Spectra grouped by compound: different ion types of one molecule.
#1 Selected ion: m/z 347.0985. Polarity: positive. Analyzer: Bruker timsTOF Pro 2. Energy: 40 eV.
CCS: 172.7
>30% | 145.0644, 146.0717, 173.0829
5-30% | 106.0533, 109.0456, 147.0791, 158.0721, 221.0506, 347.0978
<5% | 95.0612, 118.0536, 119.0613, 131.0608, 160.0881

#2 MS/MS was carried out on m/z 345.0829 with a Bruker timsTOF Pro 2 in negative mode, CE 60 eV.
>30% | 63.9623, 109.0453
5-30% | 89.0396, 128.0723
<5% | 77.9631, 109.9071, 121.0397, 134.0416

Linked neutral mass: 346.0912 from 347.0985 as [M+H]+, 346.0902 from 345.0829 as [M-H]-
Q: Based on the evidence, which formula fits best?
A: C16H15FN4O2S
Q: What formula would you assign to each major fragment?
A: from the [M+H]+ precursor, 146.0717 C8H8N3+; 109.0456 C7H6F+
Q: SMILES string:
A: c1ccc(CS(=O)(=O)NCc2ccc(-n3cccn3)nc2)cc1F
